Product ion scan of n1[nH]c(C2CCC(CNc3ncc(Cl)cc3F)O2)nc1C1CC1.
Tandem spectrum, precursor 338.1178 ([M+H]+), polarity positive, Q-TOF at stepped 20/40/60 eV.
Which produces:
148.088;10.4 159.013;14.7 174.103;21.1 185.029;16.3 192.114;10.2 229.055;12.6 320.108;9.3 338.120;100.0
Ion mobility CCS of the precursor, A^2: 173.5
